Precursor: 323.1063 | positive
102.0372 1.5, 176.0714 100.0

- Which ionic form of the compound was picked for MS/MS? [M+H]+
- Formula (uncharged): C15H18N2O4S
- Groups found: carboxylic acid, amide, thioether, benzene ring
- Which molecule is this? 3-[4-(acetamidomethyl)benzamido]thiolane-3-carboxylic acid
- Structure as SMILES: CC(=O)NCc1ccc(C(=O)NC2(C(=O)O)CCSC2)cc1
- MS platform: Bruker timsTOF Pro 2
- Which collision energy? 20 eV
- Collision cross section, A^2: 178.3
